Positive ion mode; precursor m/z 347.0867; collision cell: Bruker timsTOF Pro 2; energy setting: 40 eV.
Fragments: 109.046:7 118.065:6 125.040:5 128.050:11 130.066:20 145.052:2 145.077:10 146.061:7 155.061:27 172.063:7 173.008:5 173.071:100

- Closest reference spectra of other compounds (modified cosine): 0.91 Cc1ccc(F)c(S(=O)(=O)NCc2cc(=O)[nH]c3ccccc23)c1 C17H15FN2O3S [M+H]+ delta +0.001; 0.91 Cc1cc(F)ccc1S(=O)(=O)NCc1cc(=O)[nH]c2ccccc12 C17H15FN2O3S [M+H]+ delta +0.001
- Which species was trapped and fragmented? [M+H]+
- Formulas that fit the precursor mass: C17H13ClF2N4 (-0.7 ppm), C17H15FN2O3S (+2.0 ppm), C11H24Cl2N4S2 (-7.3 ppm); 112 CHNOPSFCl formulas within 10 ppm
- Formula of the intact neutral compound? C17H15FN2O3S
- Best-matching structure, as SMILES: Cc1ccc(S(=O)(=O)NCc2cc(=O)[nH]c3ccccc23)c(F)c1
